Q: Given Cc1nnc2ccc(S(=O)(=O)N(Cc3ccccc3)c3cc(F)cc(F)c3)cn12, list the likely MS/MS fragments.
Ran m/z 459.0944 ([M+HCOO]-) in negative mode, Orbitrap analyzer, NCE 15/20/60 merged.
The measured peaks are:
44.9978 100
64.9699 6 HO2S-
132.0563 17 C7H6N3-
196.0181 24
349.1268 8
415.1023 6
